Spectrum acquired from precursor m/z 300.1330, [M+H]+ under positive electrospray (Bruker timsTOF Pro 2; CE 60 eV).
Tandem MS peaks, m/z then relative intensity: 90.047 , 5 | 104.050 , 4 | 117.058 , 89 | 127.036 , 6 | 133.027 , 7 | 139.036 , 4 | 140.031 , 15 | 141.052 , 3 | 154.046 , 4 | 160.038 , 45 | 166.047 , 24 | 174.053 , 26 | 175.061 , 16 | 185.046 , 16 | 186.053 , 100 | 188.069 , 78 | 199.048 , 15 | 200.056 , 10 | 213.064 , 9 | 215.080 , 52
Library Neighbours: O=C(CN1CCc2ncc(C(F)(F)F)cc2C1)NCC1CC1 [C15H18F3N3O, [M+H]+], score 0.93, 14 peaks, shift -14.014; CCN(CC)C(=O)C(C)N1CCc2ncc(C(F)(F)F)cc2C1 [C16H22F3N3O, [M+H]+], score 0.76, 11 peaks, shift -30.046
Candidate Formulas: C9H14FN9O2 (+0.9 ppm), C14H16F3N3O (+3.9 ppm), C12H21N5S2 (+6.3 ppm); 33 CHNOPSFCl formulas within 10 ppm
Formula: C14H16F3N3O
Rdbe: 7
Smiles: C=CCNC(=O)CN1CCc2ncc(C(F)(F)F)cc2C1
